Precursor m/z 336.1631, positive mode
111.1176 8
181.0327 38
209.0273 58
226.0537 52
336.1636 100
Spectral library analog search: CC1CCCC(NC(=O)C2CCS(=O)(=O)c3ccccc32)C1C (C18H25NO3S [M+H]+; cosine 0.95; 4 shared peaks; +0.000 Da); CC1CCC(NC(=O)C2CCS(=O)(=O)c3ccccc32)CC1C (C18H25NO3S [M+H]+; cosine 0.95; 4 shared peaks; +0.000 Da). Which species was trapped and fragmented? [M+H]+. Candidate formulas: C8H21ClF3N9 (-0.7 ppm), C18H25NO3S (+0.9 ppm), C11H25F3N3O3P (-8.2 ppm), C16H24F3NOS (+8.2 ppm), C15H29NO3S2 (-9.1 ppm); 37 CHNOPSFCl formulas within 10 ppm. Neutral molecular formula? C18H25NO3S. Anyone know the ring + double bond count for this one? 7. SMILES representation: CC1CCCC(C)C1NC(=O)C1CCS(=O)(=O)c2ccccc21. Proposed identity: N-(2,6-dimethylcyclohexyl)-1,1-dioxo-3,4-dihydro-2H-1lambda6-benzothiopyran-4-carboxamide. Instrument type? Bruker timsTOF Pro 2. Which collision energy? 20 eV. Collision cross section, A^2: 176.9.
